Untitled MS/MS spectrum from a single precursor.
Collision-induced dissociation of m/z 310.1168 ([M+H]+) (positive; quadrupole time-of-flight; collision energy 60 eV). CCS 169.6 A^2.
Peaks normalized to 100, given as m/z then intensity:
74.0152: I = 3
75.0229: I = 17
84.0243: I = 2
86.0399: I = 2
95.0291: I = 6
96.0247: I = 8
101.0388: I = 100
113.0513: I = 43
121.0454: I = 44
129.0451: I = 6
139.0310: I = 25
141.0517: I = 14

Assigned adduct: [M+H]+. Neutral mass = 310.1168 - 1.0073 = 309.1095 Da.
Elemental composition C15H14F3N3O (+2.0 ppm, RDBE 9), picked from 41 formulas within 10 ppm.
Key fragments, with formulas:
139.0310 C6H4FN2O+, loss of C9H11F2N
113.0513 C5H6FN2+, loss of C10H9F2NO
101.0388 C8H5+, loss of C7H10F3N3O
96.0247 C5H3FN+, loss of C10H12F2N2O
75.0229 C6H3+, loss of C9H12F3N3O
Explained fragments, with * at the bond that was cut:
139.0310 *C(=O)Nc1ccncc1F
113.0513 *Nc1ccncc1F
96.0247 *c1ccncc1F
Our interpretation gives 1-[1-(2,5-difluorophenyl)ethyl]-3-(3-fluoropyridin-4-yl)-1-methylurea (C15H14F3N3O): CC(c1cc(F)ccc1F)N(C)C(=O)Nc1ccncc1F
